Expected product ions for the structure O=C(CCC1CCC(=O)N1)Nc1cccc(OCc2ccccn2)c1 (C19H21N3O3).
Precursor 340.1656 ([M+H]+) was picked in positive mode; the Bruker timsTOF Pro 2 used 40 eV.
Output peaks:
| m/z | rel. int. | ion |
|---|---|---|
| 92.0504 | 31 | C6H6N+ |
| 93.0583 | 58 | C6H7N+ |
| 97.0659 | 8 | C6H9O+ |
| 109.0530 | 11 | C6H7NO+ |
| 112.0768 | 28 | C6H10NO+ |
| 122.0610 | 14 | C7H8NO+ |
| 140.0712 | 67 | C7H10NO2+ |
| 156.0811 | 4 | C11H10N+ |
| 183.0924 | 7 | C12H11N2+ |
| 201.1028 | 100 | C12H13N2O+ |
| 231.1133 | 5 | C13H15N2O2+ |
| 322.1550 | 5 | C19H20N3O2+ |
